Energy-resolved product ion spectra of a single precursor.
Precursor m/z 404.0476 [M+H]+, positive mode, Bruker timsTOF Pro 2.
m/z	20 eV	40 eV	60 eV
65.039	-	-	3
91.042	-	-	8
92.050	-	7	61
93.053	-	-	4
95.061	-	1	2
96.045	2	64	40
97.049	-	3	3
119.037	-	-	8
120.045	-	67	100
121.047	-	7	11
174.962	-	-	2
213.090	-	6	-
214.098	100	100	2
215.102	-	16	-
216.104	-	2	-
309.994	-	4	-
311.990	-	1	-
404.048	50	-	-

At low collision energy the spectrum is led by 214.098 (C12H12N3O+); at high energy, 120.045 (C7H6NO+) takes over.
- Top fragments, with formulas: 214.098 C12H12N3O+, 120.045 C7H6NO+, 92.050 C6H6N+
- Which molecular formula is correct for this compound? C18H14ClN3O4S
- Proposed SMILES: O=C(Nc1ccncc1)c1cccc(NS(=O)(=O)c2cccc(Cl)c2O)c1
